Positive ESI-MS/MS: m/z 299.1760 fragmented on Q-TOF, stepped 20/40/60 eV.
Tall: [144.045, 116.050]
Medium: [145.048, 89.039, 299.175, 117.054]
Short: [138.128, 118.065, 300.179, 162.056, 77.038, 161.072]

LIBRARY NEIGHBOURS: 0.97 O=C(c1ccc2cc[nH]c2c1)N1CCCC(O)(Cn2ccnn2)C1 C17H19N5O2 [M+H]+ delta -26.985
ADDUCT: [M+H]+
NEUTRAL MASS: 298.1681
CANDIDATE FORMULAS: C18H22N2O2 (+2.0 ppm), C13H23ClN6 (+4.9 ppm), C11H27FN4S2 (+8.7 ppm), C11H27N2O5P (+9.9 ppm); 24 CHNOPSFCl formulas within 10 ppm
FORMULA: C18H22N2O2
NAME: N-({5-oxaspiro[3.5]nonan-8-yl}methyl)indolizine-2-carboxamide
SMILES: O=C(NCC1CCOC2(CCC2)C1)c1cc2ccccn2c1
